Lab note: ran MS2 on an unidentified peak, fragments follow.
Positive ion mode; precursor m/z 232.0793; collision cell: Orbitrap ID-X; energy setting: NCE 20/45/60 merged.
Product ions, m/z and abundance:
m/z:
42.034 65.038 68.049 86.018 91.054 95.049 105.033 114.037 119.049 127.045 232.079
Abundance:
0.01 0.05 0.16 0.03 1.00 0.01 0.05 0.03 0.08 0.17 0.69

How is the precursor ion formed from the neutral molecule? [M]+. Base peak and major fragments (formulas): 127.045 C6H9NS+, 119.049 C8H7O+, 105.033 C7H5O+, 91.054 C7H7+. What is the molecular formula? C13H14NOS+. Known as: Alagebrium. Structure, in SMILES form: [n+]1(CC(=O)c2ccccc2)csc(C)c1C.
